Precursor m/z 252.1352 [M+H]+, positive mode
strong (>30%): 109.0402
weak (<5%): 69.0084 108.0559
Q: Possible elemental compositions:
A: C12H17N3O3 (+3.7 ppm), C10H19F2N3S (+4.6 ppm), C12H17F4N (-7.1 ppm); 9 CHNOPSFCl formulas within 10 ppm
Q: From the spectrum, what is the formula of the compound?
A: C12H17N3O3
Q: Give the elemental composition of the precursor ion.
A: C12H18N3O3+
Q: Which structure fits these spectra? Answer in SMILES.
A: C(C1CC1)N(CCC(=O)O)C(=O)c1cc(C)[nH]n1
Q: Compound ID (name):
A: 3-[N-(cyclopropylmethyl)-1-(5-methyl-1H-pyrazol-3-yl)formamido]propanoic acid
Q: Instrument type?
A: Bruker timsTOF Pro 2
Q: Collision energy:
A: 60 eV
